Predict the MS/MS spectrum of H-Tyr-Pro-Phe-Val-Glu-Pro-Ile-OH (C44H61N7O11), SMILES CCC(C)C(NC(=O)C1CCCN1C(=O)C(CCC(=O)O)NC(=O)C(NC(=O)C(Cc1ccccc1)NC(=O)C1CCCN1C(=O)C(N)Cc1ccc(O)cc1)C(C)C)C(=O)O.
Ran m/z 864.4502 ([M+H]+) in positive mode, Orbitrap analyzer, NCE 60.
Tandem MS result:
70.0649 100
91.0542 6
98.0599 3
120.0807 28
136.0756 25
217.1341 14
